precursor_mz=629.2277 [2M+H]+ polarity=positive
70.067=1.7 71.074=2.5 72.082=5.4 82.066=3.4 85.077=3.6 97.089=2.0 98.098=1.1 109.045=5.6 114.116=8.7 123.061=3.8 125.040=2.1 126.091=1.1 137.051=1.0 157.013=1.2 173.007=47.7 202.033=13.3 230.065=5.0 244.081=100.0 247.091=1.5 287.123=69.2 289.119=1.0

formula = C14H19FN2O3S
precursor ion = C28H39F2N4O6S2+
fragments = 244.081 C11H15FNO2S+; 202.033 C8H9FNO2S+; 114.116 C6H14N2+
rdbe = 6
smiles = CCC1C(=O)NCCCN1S(=O)(=O)c1c(C)cccc1F
instrument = Bruker timsTOF Pro 2
collision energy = 60 eV
ccs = 230.7
